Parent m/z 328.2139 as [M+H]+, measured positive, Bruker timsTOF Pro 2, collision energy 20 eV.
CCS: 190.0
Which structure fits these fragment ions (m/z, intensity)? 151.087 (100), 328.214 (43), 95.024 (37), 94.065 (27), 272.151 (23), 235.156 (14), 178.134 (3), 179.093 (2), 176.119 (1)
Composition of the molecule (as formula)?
C18H25N5O
Functional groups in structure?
amide, tertiary amine, pyridine, piperazine, pyrazole
SMILES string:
C1CN(Cc2cccnc2)CCN1C(=O)c1cnn(C(C)(C)C)c1
